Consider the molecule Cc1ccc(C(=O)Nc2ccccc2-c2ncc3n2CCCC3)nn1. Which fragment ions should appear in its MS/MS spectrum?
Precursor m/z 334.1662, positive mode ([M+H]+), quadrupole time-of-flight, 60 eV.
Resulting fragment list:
(79.054 8) "C6H7+"
(96.081 6)
(143.061 8) "C9H7N2+"
(145.040 18)
(171.079 7)
(198.066 100) "C11H8N3O+"
(212.082 10) "C12H10N3O+"
(240.113 34) "C14H14N3O+"
